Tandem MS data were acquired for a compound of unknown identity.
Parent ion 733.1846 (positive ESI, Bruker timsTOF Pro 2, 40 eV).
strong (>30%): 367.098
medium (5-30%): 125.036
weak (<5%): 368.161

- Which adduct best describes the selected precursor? [2M+H]+
- So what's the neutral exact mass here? 366.0895
- Best-fit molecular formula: C16H16ClFN4O3
- Please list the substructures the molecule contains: amide; benzene ring; piperazine; pyrazole; aryl fluoride; aryl chloride
- Annotated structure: Cn1nc(C(=O)N2CCN(C(=O)c3ccc(Cl)cc3F)CC2)cc1O
